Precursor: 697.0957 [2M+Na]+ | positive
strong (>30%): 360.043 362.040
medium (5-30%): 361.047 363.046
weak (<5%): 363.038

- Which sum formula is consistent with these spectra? C16H16ClNO3S
- Formula, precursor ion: C32H32Cl2N2NaO6S2+
- Note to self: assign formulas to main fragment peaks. 360.043 C16H16ClNNaO3S+
- Which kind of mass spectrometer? Bruker timsTOF Pro 2
- Which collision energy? 20/40/60 eV combined
- CCS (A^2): 236.2
